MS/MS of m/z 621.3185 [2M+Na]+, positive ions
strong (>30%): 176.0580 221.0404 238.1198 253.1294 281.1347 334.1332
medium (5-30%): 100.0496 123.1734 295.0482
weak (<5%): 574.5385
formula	C17H21N3O2
precursor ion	C34H42N6NaO4+
smiles	Cc1ccccc1CC1CN(C(=O)Nc2c(C)noc2C)C1
instrument	Bruker timsTOF Pro 2
collision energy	60 eV
ccs	258.2
